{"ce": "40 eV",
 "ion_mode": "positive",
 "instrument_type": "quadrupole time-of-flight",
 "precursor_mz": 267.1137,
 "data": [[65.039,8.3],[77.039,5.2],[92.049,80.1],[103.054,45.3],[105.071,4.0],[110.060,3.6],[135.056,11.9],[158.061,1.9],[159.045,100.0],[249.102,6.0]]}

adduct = [M+H]+
formula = C16H14N2O2
fragments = 249.102 C16H13N2O+, 159.045 C10H7O2+, 135.056 C7H7N2O+, 105.071 C8H9+, 103.054 C8H7+, 92.049 C6H6N+, 77.039 C6H5+
diagnostic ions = 77.039 = phenyl
smiles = Cc1ccc2oc(C(=O)Nc3cccc(C)n3)cc2c1
name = 5-methyl-N-(6-methylpyridin-2-yl)-1-benzofuran-2-carboxamide
